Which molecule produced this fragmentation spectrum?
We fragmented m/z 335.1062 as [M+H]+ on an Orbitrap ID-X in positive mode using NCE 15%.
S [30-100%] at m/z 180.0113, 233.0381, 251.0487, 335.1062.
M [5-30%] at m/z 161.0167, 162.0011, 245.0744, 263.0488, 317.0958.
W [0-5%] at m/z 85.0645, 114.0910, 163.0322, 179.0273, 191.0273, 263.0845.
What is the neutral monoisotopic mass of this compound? 334.0987
Formula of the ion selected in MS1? C16H19N2O4S+
For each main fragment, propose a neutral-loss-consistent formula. 317.0958 C16H17N2O3S+, 263.0488 C12H11N2O3S+, 251.0487 C11H11N2O3S+, 245.0744 C13H13N2OS+, 233.0381 C11H9N2O2S+
What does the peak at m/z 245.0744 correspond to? C13H13N2OS+
Which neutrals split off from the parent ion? H2O (water) to 317.0958
Formula: C16H18N2O4S
IHD? 9
Please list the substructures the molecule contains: carboxylic acid; amide; benzene ring; thiazole
Name: 3-[1-(1,3-benzothiazol-4-yl)-N-(oxan-4-yl)formamido]propanoic acid
Molecular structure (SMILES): O=C(O)CCN(C(=O)c1cccc2scnc12)C1CCOCC1
